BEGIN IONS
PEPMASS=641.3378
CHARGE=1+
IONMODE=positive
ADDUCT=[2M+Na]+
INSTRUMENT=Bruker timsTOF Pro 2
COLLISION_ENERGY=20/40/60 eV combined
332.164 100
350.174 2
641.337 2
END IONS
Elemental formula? C17H24FNO3.
